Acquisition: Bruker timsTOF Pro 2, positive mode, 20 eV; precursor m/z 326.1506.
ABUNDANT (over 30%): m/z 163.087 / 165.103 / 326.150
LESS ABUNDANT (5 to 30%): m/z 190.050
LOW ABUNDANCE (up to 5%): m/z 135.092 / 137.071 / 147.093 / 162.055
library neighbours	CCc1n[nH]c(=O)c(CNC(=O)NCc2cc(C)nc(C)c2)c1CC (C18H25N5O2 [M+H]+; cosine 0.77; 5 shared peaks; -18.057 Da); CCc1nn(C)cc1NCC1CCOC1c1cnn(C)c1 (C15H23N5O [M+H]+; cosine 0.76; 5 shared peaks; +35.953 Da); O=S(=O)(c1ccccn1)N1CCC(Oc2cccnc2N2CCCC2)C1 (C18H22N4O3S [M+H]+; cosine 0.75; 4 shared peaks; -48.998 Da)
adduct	[M+H]+
neutral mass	325.1426
candidate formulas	C18H19N3O3 (+2.1 ppm), C18H19F4N (-6.3 ppm), C13H17F2N7O (-9.0 ppm); 38 CHNOPSFCl formulas within 10 ppm
formula	C18H19N3O3
fragments	190.050 C10H8NO3+, 165.103 C9H13N2O+, 163.087 C9H11N2O+
groups	carboxylic acid, amide, benzene ring, pyrazole
smiles	CCn1cc(C(=O)N2Cc3ccc(C(=O)O)cc3C2)c(C2CC2)n1
